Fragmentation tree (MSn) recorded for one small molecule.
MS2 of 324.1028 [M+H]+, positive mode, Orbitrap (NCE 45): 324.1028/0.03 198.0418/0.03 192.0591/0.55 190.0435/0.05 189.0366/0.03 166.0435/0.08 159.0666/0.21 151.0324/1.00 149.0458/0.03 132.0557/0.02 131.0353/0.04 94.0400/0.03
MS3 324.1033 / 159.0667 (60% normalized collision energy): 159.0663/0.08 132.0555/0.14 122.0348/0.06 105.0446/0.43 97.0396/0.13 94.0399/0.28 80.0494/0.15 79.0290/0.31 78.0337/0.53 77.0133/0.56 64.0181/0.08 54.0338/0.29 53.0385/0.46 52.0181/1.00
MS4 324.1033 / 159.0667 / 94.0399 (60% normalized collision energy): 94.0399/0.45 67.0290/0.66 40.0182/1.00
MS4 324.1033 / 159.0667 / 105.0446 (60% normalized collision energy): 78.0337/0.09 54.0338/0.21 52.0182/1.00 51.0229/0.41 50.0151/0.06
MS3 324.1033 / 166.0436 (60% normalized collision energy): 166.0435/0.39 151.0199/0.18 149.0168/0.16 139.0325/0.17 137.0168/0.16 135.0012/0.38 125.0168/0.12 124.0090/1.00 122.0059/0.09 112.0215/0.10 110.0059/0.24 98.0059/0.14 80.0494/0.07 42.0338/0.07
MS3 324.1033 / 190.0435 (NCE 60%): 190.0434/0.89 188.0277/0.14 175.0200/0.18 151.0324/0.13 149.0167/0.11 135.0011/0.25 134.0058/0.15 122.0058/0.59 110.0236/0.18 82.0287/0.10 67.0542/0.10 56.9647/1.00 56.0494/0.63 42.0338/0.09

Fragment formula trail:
C15H14N7S+, minus C7H7N3S gives C8H7N4+, minus C4H3N gives C4H4N3+
C15H14N7S+, minus C7H7N3S gives C8H7N4+, minus C2H2N2 gives C6H5N2+
C15H14N7S+, minus C8H6N4 gives C7H8N3S+
C15H14N7S+, minus C6H6N4 gives C9H8N3S+
What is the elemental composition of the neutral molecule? C15H13N7S. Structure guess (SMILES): CN(c1ncnc2ccsc12)C1CN(c2nccnc2C#N)C1.
